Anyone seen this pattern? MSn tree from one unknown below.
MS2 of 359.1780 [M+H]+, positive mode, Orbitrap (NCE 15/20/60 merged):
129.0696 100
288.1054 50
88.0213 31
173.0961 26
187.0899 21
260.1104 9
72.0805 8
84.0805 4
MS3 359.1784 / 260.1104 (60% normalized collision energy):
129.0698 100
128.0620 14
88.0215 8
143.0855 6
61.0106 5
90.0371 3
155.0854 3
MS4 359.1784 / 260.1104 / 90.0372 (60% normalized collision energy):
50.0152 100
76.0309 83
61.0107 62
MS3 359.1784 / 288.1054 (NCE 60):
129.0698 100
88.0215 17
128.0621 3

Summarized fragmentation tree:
C20H27N2O2S+, minus C5H9NO gives C15H18NOS+, minus C12H10O gives C3H8NS+
C20H27N2O2S+, minus C4H9N gives C16H18NO2S+
Give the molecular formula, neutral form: C20H26N2O2S. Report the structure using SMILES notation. O=C(C1CSCN1C(=O)CC1CCc2ccccc2C1)N1CCCC1.
